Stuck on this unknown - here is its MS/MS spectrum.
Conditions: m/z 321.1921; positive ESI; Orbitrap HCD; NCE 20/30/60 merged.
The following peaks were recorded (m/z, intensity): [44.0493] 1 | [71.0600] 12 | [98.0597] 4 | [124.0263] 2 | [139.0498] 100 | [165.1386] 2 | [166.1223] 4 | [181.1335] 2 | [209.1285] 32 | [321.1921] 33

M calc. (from [M+H]+): 321.1921 - 1.0073 = 320.1848 Da
We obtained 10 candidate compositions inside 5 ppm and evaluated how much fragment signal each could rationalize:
C16H24N4O3 -0.1 ppm, 92%
C10H25N8O2P +3.2 ppm, 92%
C9H21FN10O2 +4.8 ppm, 93%
Coverage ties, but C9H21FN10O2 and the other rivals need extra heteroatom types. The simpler C16H24N4O3 is right (-0.1 ppm; RDBE 7).
Peak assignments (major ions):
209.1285 C11H17N2O2+, loss of C5H8N2O
166.1223 C10H16NO+, loss of C6H9N3O2
139.0498 C6H7N2O2+, loss of C10H18N2O
98.0597 C5H8NO+, loss of C11H17N3O2
71.0600 C3H7N2+, loss of C13H18N2O3
Final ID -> O=C(c1cn(C)nc1OC)N1CCC(C(=O)N2CCCC2)CC1 | C16H24N4O3
